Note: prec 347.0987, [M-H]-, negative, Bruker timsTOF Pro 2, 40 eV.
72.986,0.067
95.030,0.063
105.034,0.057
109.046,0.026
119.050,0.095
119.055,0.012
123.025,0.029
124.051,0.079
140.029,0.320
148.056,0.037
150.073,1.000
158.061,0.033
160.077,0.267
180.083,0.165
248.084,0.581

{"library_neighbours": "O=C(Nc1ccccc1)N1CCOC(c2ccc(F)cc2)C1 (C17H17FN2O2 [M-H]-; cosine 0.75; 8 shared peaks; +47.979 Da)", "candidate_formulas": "C16H17FN4O2S (+1.0 ppm), C14H24Cl2F2O3 (-3.1 ppm), C13H21FN4O2S2 (-8.7 ppm), C12H13FN10S (+8.7 ppm); 97 CHNOPSFCl formulas within 10 ppm", "formula": "C16H17FN4O2S", "groups": "urea; benzene ring; morpholine; aryl fluoride", "smiles": "N1(C(=O)Nc2nnc(C3CC3)s2)CCOC(c2ccc(F)cc2)C1"}
